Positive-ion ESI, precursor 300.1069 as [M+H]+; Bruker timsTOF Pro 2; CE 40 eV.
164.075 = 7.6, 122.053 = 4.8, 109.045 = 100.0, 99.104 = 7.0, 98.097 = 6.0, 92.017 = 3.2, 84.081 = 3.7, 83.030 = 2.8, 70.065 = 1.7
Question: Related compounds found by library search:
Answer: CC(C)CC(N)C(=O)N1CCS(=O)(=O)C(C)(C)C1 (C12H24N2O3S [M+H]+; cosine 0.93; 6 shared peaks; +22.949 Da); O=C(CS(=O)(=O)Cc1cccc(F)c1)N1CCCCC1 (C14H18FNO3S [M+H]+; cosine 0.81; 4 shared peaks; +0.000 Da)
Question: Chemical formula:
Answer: C14H18FNO3S
Question: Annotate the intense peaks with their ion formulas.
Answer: 164.075 C6H14NO2S+; 109.045 C7H6F+; 99.104 C6H13N+
Question: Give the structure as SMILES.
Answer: CC1(C)CN(C(=O)Cc2ccccc2F)CCS1(=O)=O
Question: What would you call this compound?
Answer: 4-[2-(2-fluorophenyl)acetyl]-2,2-dimethyl-1lambda6-thiomorpholine-1,1-dione
